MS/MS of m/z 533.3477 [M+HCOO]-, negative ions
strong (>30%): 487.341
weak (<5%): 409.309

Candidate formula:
C30H48O5
Assign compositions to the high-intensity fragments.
487.341 C30H47O5-
What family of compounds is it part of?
Lipids and lipid-like molecules > Prenol lipids > Triterpenoids
2D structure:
C1(O)CC2(C)C(CCC3(C)C2CC=C2C4C(C)C(C)CCC4(C(=O)O)CCC23C)C(C)(CO)C1O
List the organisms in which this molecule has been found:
Centella asiatica, Shorea robusta and others
Instrument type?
Orbitrap ID-X
Which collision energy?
merged NCE 15/20/60
